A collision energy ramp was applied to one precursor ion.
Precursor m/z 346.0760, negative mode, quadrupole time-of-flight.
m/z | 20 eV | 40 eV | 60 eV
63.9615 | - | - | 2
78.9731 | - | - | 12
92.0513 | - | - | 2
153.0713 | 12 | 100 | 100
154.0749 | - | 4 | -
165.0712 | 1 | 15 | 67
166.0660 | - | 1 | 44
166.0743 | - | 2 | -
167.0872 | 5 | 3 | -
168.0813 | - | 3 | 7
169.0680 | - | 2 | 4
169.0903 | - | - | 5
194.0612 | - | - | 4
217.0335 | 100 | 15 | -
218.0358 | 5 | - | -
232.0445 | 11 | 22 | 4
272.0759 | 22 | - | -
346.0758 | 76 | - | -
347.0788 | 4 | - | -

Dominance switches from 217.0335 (C12H9O2S-) to 153.0713 (C12H9-) across the collision energy range.
Q: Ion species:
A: [M-H]-
Q: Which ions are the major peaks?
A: 272.0759 C15H14NO2S-; 232.0445 C12H10NO2S-; 217.0335 C12H9O2S-; 153.0713 C12H9-; 78.9731 HNO2S-
Q: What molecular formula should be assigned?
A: C17H17NO5S
Q: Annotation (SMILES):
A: O=C(O)C1(NS(=O)(=O)c2ccccc2-c2ccccc2)CCOC1
